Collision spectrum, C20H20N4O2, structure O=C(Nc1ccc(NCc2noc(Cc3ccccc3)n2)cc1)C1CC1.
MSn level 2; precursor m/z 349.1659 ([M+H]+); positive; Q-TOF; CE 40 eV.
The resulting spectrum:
major, > 30 % | 231.125; 214.098; 202.098; 146.072; 91.055
moderate, 5–30 % | 215.105; 189.103; 121.077
CCS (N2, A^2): 194.4
